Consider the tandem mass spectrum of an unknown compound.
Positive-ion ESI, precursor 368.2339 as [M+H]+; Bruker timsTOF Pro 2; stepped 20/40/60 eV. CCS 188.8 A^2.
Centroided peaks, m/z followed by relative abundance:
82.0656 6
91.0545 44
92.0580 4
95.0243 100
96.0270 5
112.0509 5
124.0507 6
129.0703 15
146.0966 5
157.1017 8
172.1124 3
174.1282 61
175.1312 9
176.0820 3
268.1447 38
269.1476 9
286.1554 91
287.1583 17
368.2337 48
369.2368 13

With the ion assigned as [M+H]+, the free molecule has mass 368.2339 - 1.0073 = 367.2266.
Filtering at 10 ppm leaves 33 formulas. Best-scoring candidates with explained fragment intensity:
C22H29N3O2 +1.8 ppm, 90%
C17H30ClN7 +4.1 ppm, 85%
C15H26FN9O +6.0 ppm, 69%
Preferred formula C22H29N3O2 -- +1.8 ppm, RDBE 10, strongest fragment support.
Top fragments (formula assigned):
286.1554 C16H20N3O2+, loss of C6H10
268.1447 C16H18N3O+, loss of C6H12O
174.1282 C12H16N+, loss of C10H14N2O2
157.1017 C12H13+, loss of C10H17N3O2
129.0703 C10H9+, loss of C12H21N3O2
95.0243 C4H3N2O+, loss of C18H27NO
91.0545 C7H7+, loss of C15H23N3O2
Fragment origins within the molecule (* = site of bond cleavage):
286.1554 *n1ccc(C(=O)N2CCCC(CO)(c3ccccc3)C2)n1
268.1447 *CC1(c2ccccc2)CCCN(C(=O)c2ccn(*)n2)C1
174.1282 *CC1(c2ccccc2)CCCN(*)C1
95.0243 *C(=O)c1ccn(*)n1
Best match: n1c(C(=O)N2CCCC(CO)(c3ccccc3)C2)ccn1C1CCCCC1 [C22H29N3O2]
Exact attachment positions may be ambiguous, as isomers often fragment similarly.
